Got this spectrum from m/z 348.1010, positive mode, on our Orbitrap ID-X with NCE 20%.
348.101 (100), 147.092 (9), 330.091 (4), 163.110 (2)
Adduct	[M+H]+
Neutral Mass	347.0940
Candidate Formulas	C16H17N3O4S (-0.7 ppm), C17H18NO5P (+4.2 ppm), C8H17Cl2F2N9 (-4.3 ppm), C15H20F2NO2PS (+4.8 ppm); 44 CHNOPSFCl formulas within 5 ppm
Formula	C16H17N3O4S
Precursor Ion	C16H18N3O4S+
Fragments	330.091 C16H16N3O3S+; 147.092 C9H11N2+
Smiles	Cc1ncc2c(n1)CCC(NS(=O)(=O)c1cccc(C(=O)O)c1)C2
